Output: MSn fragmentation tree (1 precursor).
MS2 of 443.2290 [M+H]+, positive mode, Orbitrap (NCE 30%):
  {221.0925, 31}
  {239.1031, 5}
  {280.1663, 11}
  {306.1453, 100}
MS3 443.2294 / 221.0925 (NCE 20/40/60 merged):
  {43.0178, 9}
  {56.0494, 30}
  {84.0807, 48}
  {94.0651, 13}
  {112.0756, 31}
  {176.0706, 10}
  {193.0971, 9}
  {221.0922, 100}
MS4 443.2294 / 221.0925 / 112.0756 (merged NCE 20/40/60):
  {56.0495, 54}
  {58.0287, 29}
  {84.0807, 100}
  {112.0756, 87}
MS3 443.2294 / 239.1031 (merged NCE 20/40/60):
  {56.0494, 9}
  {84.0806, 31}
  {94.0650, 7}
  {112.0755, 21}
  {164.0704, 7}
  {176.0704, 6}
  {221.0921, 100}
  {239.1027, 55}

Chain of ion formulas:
C23H31N4O5+, minus C12H18N2O2 gives C11H13N2O3+, minus C5H3NO2 gives C6H10NO+
- Formula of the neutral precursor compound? C23H30N4O5
- Deduced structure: COc1ccc(NC(=O)N2CCC(c3nc(C(=O)N4CCOCC4)c(C)o3)CC2)c(C)c1
- Structure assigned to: N-(4-METHOXY-2-METHYLPHENYL)-4-[5-METHYL-4-(MORPHOLINE-4-CARBONYL)-1,3-OXAZOL-2-YL]PIPERIDINE-1-CARBOXAMIDE
